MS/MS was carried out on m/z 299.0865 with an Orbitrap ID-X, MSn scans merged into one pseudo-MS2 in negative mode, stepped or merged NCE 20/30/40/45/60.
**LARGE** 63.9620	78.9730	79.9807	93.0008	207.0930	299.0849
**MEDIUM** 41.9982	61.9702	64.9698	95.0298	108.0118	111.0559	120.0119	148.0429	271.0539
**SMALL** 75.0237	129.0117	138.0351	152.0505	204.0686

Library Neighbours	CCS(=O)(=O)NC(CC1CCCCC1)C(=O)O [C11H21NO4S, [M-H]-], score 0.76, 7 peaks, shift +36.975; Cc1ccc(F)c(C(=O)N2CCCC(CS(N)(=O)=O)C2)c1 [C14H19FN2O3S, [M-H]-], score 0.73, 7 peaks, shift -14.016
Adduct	[M-H]-
Formula	C13H17FN2O3S
Smiles	C1CC(NS(=O)(=O)CC)CN1C(=O)c1ccc(F)cc1
Name	N-[1-(4-FLUOROBENZOYL)PYRROLIDIN-3-YL]ETHANE-1-SULFONAMIDE
